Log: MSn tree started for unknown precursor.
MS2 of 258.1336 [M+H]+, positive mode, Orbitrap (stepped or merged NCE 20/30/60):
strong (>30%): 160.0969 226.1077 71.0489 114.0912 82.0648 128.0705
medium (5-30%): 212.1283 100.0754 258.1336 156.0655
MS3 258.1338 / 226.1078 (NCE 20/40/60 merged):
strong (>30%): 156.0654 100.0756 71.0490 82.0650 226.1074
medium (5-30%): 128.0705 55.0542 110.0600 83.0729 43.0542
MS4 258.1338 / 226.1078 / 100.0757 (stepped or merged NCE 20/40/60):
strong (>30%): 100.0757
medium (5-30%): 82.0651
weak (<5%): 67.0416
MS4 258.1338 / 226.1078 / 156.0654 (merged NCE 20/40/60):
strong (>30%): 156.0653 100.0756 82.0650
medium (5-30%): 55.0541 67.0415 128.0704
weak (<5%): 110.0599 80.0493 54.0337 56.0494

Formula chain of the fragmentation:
C12H20NO5+, minus CH4O gives C11H16NO4+, minus C6H6O3 gives C5H10NO+
C12H20NO5+, minus CH4O gives C11H16NO4+, minus C4H6O gives C7H10NO3+
Q: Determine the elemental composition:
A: C12H19NO5
Q: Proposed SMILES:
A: C1CN(C(=O)C2CCCO2)C(COC)(C(=O)O)C1
